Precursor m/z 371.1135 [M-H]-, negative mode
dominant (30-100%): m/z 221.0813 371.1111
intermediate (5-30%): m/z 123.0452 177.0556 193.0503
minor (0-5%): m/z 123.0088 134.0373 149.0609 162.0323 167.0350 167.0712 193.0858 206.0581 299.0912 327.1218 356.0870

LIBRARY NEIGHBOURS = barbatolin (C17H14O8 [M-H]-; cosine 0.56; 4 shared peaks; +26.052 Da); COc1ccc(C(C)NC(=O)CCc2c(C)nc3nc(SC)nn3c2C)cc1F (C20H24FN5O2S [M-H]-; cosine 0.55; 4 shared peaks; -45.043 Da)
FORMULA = C20H20O7
PRECURSOR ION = C20H19O7-
CLASS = Lignans, neolignans and related compounds / Dibenzylbutane lignans
GROUPS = ketone, phenol, methoxy, benzene ring, epoxide
SMILES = COc1cc(C(=O)C2(C)OC2(C)C(=O)c2ccc(O)c(OC)c2)ccc1O
NAME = [3-(4-hydroxy-3-methoxybenzoyl)-2,3-dimethyloxiran-2-yl]-(4-hydroxy-3-methoxyphenyl)methanone
INSTRUMENT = Orbitrap ID-X
COLLISION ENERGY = NCE 20
